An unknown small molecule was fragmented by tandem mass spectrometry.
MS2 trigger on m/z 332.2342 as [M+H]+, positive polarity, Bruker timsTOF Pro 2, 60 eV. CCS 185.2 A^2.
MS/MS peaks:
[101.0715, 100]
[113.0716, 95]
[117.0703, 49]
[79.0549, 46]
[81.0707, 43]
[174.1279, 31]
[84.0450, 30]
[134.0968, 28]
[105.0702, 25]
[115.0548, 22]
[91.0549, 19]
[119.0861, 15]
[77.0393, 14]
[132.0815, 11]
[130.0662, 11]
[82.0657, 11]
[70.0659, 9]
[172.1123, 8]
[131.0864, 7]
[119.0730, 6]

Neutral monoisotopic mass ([M+H]+): 332.2342 - 1.0073 = 331.2269 Da
Accurate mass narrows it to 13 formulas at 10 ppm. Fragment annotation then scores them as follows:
C19H29N3O2 +2.9 ppm, 100%
C12H26FN9O +7.5 ppm, 76%
C24H29N -9.3 ppm, 61%
Most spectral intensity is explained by C19H29N3O2; it sits at +2.9 ppm with RDBE 7.
Given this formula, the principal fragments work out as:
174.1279 C12H16N+, loss of C7H14N2O2
134.0968 C9H12N+, loss of C10H18N2O2
117.0703 C9H9+, loss of C10H21N3O2
113.0716 C5H9N2O+, loss of C14H21NO
105.0702 C8H9+, loss of C11H21N3O2
101.0715 C4H9N2O+, loss of C15H21NO
84.0450 C4H6NO+, loss of C15H24N2O
81.0707 C6H9+, loss of C13H21N3O2
79.0549 C6H7+, loss of C13H23N3O2
Explained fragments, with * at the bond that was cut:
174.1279 *CC(C)N1CCc2ccccc2C1
134.0968 *N1CCc2ccccc2C1
117.0703 *CCc1ccccc1C*
84.0450 *C(=O)NCC(*)C
Result: 3-{1-[1-(hydroxymethyl)cyclopropyl]ethyl}-1-[2-(1,2,3,4-tetrahydroisoquinolin-2-yl)propyl]urea | C19H29N3O2 | CC(CNC(=O)NC(C)C1(CO)CC1)N1CCc2ccccc2C1
